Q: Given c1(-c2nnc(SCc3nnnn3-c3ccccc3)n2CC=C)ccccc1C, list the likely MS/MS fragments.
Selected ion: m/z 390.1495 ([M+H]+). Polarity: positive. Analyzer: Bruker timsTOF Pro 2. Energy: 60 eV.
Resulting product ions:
strong (>30%): 77.0390 [C6H5+] 104.0502 117.0581 118.0660 131.0613
medium (5-30%): 91.0548 [C7H7+] 116.0506 158.0745 191.0517 [C9H9N3S+] 192.0582 [C9H10N3S+]
weak (<5%): 73.9937 90.0469 [C7H6+] 133.0753 145.0768 156.0728 157.0790 171.0921 190.0439 [C9H8N3S+] 216.0593 [C11H10N3S+] 232.0902 [C12H14N3S+]
CCS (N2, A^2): 190.5
